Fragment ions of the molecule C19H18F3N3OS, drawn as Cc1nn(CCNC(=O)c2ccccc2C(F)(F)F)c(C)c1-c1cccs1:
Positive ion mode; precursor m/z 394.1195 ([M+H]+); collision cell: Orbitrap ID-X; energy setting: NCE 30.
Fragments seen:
150.035 11% = C8H5FNO+ | 179.064 9% = C9H11N2S+ | 196.057 8% = C10H8F2NO+ | 205.079 4% = C11H13N2S+ | 216.063 100% = C10H9F3NO+ | 394.119 11% = C19H19F3N3OS+
